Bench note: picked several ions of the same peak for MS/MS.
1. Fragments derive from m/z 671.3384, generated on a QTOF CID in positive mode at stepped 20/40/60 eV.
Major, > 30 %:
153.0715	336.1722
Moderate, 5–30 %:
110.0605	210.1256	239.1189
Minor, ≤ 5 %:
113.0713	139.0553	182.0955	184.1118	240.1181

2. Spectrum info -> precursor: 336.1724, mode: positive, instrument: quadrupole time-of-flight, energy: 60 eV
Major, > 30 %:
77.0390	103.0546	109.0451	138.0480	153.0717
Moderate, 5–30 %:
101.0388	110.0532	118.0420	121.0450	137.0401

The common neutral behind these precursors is 335.1656 from 671.3384 as [2M+H]+; 335.1651 from 336.1724 as [M+H]+.
formula	C17H22FN3O3
fragments	from the [2M+H]+ precursor, 336.1722 C17H23FN3O3+, 239.1189 C12H16FN2O2+, 153.0715 C9H10FO+, 110.0605 C6H8NO+
smiles	COc1ccc(C(C)NC(=O)N(C)Cc2c(C)noc2C)cc1F
